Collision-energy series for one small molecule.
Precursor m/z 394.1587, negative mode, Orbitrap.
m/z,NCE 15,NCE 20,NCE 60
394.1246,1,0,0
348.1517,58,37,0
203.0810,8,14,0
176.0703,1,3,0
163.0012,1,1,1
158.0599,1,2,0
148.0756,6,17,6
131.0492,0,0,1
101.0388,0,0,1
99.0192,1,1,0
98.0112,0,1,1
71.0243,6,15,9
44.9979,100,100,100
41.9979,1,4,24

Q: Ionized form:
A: [M+HCOO]-
Q: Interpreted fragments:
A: 348.1517 C18H20F2N3O2-, 203.0810 C11H11N2O2-, 148.0756 C9H10NO-, 71.0243 C2H3N2O-, 41.9979 CNO-
Q: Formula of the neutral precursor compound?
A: C18H21F2N3O2
Q: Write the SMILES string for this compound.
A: O=C(CCc1ccccc1)NCc1nc(C2CCC(F)(F)CC2)no1
